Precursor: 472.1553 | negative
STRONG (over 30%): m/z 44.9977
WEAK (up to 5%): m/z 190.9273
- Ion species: [M+HCOO]-
- Formula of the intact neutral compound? C22H25N3O4S
- Please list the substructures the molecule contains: amide, ketone, aniline nitrogen, sulfonamide, benzene ring, piperazine
- 2D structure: O=C(C)c1ccc(N2CCN(C(=O)c3cccc(N4CCCS4(=O)=O)c3)CC2)cc1
- Instrument: Orbitrap ID-X
- CE: 15% (normalized)
